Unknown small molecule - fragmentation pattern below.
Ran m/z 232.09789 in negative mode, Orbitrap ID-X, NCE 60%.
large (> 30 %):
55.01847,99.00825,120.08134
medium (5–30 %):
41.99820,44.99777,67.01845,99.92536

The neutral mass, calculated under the [M-H]- assumption, is 232.09789 + 1.0073 = 233.1052 Da.
At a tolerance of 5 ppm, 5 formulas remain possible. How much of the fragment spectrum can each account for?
C13H15NO3 -0.1 ppm, 95%
C11H17F2NS +0.8 ppm, 64%
C8H16ClN5O +3.6 ppm, 69%
m/z 99.00825: C4H3O3- (C13H15NO3); unassigned (C8H16ClN5O).
Best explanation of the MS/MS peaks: C13H15NO3 (-0.1 ppm, RDBE 7).
Can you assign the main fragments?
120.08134 C8H10N-, loss of C5H4O3
99.00825 C4H3O3-, loss of C9H11N
67.01845 C4H3O-, loss of C9H11NO2
55.01847 C3H3O-, loss of C10H11NO2
44.99777 CHO2-, loss of C12H13NO
41.99820 CNO-, loss of C12H14O2; cyanate
Which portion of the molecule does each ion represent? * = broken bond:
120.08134 *N(*)c1ccc(C)c(C)c1
99.00825 *C(=O)CC(*)C(=O)O
Taken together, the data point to Cc1ccc(N2CC(C(=O)O)CC2=O)cc1C (C13H15NO3).
